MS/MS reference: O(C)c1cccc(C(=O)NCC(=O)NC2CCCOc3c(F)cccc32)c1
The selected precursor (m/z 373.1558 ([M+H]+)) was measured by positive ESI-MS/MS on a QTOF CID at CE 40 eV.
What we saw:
165.072=100% C10H10FO+
150.048=4% C9H7FO+
145.065=24% C10H9O+
137.076=7% C9H10F+
135.045=87% C8H7O2+
125.040=14% C7H6FO+
121.065=3% C8H9O+
117.070=21% C9H9+
115.054=4% C9H7+
109.045=20% C7H6F+
107.050=8% C7H7O+
77.039=3% C6H5+
Collision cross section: 195.8
